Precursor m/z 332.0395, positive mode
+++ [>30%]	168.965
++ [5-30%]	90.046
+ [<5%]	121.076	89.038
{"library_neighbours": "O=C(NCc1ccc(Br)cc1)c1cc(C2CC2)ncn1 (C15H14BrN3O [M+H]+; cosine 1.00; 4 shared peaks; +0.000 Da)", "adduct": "[M+H]+", "neutral_mass": "331.0320", "formula": "C15H14BrN3O", "fragments": "168.965 C7H6Br+, 121.076 C7H9N2+, 90.046 C7H6+", "smiles": "O=C(NCc1ccc(Br)cc1)c1cc2c(nn1)CCC2", "instrument": "Orbitrap ID-X", "collision_energy": "60% (normalized)"}
